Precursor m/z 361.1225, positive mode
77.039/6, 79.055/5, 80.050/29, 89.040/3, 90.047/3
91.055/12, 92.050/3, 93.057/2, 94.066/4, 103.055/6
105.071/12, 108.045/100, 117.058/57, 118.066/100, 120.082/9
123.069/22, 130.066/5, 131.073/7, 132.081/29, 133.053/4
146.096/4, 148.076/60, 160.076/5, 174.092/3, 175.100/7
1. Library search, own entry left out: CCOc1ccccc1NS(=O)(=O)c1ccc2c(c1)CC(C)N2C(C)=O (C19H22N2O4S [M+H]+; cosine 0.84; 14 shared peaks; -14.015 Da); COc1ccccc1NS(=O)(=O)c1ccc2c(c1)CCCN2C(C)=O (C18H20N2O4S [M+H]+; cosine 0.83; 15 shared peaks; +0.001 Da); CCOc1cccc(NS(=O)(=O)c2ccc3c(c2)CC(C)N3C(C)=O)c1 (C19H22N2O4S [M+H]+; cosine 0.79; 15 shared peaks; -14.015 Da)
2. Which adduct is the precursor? [M+H]+
3. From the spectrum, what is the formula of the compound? C18H20N2O4S
4. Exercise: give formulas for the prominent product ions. 148.076 C9H10NO+, 132.081 C9H10N+, 118.066 C8H8N+, 117.058 C8H7N+, 108.045 C6H6NO+
5. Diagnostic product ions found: 91.055 = benzyl/tropylium; 77.039 = phenyl
6. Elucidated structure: COc1ccccc1NS(=O)(=O)c1ccc2c(c1)CC(C)N2C(C)=O
7. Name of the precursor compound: 1-acetyl-N-(2-methoxyphenyl)-2-methyl-2,3-dihydro-1H-indole-5-sulfonamide
8. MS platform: Bruker timsTOF Pro 2
9. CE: 60 eV
10. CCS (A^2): 187.4
